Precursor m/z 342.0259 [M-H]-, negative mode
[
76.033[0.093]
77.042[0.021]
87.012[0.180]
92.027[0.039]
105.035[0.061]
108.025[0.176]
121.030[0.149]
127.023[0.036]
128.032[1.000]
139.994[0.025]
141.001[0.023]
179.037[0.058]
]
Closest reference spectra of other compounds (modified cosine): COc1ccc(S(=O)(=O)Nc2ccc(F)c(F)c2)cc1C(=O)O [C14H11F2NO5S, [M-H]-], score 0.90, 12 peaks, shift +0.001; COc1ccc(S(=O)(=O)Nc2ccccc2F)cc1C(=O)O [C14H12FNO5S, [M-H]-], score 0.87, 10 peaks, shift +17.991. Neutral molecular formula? C14H11F2NO5S. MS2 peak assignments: 128.032 C6H4F2N-, 121.030 C7H5O2-, 108.025 C6H3FN-, 92.027 C6H4O-. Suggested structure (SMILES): COc1ccc(S(=O)(=O)Nc2cc(F)cc(F)c2)cc1C(=O)O. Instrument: Bruker timsTOF Pro 2. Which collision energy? 60 eV. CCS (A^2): 172.1.
